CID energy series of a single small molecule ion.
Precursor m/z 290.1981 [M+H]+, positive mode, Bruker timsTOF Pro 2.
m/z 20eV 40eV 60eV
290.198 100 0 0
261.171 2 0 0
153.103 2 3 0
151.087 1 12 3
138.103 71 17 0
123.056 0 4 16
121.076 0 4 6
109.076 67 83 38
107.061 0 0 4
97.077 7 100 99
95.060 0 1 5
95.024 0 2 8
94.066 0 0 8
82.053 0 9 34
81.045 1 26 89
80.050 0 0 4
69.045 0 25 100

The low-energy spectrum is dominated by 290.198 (C15H24N5O+), the high-energy spectrum by 69.045 (C3H5N2+).
Label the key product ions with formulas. 151.087 C8H11N2O+; 138.103 C7H12N3+; 123.056 C6H7N2O+; 109.076 C6H9N2+; 97.077 C5H9N2+; 82.053 C4H6N2+; 81.045 C4H5N2+; 69.045 C3H5N2+
Empirical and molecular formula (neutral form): C15H23N5O
Identify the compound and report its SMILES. CCn1cncc1CNCC1CCCOC1c1cn[nH]c1
